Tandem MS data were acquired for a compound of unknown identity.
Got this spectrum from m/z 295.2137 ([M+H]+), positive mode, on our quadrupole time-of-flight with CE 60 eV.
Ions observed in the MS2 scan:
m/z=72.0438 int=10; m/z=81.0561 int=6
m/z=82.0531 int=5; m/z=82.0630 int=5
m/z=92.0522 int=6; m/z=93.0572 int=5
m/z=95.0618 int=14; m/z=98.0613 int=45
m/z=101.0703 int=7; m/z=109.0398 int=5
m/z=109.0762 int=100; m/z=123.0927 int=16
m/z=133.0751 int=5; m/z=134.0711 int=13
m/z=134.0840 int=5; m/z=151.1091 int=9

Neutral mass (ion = [M+H]+): 295.2137 - 1.0073 = 294.2064 Da.
The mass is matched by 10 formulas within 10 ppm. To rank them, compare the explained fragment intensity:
C15H26N4O2 +2.9 ppm, 96%
C8H23FN10O +8.1 ppm, 48%
C12H27FN4O3 -1.0 ppm, 26%
Going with C15H26N4O2 here - most fragments fit it, +2.9 ppm off, RDBE 5.
How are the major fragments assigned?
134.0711 C7H8N3+, loss of C8H19NO2
123.0927 C7H11N2+, loss of C8H16N2O2
109.0762 C6H9N2+, loss of C9H18N2O2
98.0613 C5H8NO+, loss of C10H19N3O
95.0618 C5H7N2+, loss of C10H20N2O2
Possible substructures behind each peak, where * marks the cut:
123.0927 *CC(*)c1c(C)n[nH]c1C
109.0762 *C(*)c1c(C)n[nH]c1C
98.0613 *C(=O)NC(C)CC
95.0618 *c1c(C)n[nH]c1C
The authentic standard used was N-(butan-2-yl)-2-[3-(3,5-dimethyl-1H-pyrazol-4-yl)morpholin-4-yl]acetamide, C15H26N4O2, SMILES n1[nH]c(C)c(C2COCCN2CC(=O)NC(C)CC)c1C.
